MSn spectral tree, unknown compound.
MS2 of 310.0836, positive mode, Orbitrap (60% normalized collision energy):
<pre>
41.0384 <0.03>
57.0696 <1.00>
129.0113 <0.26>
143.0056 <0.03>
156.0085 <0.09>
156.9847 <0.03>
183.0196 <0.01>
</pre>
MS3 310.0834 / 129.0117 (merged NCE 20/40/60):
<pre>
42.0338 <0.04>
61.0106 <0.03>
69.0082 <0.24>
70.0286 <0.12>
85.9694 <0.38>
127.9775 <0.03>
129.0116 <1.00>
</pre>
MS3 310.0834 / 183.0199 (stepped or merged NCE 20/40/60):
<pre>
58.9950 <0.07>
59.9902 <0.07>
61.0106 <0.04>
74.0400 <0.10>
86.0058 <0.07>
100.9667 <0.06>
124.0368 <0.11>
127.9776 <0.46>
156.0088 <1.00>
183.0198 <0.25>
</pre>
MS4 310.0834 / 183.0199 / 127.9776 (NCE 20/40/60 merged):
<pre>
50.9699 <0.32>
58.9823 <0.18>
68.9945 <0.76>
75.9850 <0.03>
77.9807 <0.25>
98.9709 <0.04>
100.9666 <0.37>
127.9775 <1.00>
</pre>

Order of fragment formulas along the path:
C11H15F3N3O2S+, minus C7H10F3NO gives C4H5N2OS+
C11H15F3N3O2S+, minus C6H9NO2 gives C5H6F3N2S+, minus C3H5N gives C2HF3NS+
Adduct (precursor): [M+H]+. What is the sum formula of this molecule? C11H14F3N3O2S. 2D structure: CC(C)(C)C(=O)NC1(C(F)(F)F)N=C2SCCN2C1=O.
